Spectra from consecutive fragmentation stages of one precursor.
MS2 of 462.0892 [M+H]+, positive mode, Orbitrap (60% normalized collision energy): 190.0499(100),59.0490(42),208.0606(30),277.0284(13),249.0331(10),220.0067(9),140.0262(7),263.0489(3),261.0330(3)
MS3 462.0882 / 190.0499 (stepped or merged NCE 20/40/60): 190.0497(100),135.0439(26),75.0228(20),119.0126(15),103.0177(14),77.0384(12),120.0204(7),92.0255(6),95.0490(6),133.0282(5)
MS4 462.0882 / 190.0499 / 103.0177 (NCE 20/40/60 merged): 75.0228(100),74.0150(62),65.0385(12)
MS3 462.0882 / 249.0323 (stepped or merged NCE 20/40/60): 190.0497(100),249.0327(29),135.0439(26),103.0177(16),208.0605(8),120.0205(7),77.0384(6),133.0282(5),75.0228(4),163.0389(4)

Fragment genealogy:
C21H21ClN3O5S+, minus C10H12ClNO2 gives C11H9N2O3S+
Formula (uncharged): C21H20ClN3O5S. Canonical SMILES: COCCn1c(SCC(=O)Nc2ccccc2Cl)nc2cc(C(=O)OC)ccc2c1=O.
